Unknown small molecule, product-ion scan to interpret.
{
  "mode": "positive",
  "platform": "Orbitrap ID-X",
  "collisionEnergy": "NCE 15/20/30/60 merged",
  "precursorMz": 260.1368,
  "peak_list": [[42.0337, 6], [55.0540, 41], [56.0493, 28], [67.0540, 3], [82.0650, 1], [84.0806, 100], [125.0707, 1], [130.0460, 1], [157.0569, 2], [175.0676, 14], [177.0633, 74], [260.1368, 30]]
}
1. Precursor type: [M+H]+
2. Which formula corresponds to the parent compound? C12H16F3N3
3. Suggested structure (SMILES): N(C)(c1ccnc(C(F)(F)F)c1)C1CCNCC1
